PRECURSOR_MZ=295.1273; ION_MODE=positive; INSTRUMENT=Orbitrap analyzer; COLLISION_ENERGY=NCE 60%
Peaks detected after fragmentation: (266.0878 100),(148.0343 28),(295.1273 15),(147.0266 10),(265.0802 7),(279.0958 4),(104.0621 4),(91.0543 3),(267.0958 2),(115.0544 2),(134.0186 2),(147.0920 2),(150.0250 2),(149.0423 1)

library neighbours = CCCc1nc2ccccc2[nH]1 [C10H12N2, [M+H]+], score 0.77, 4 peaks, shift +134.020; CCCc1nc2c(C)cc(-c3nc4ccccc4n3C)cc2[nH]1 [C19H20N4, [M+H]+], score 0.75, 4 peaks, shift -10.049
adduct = [M+H]+
neutral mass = 294.1191
formula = C18H18N2S
fragments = 279.0958 C17H15N2S+, 266.0878 C16H14N2S+, 265.0802 C16H13N2S+
rdbe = 11
class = Azoles / Thiazoles
smiles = CCCc1cc(-c2nc(-c3ccc(C)cc3)cs2)ccn1
name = Fatostatin
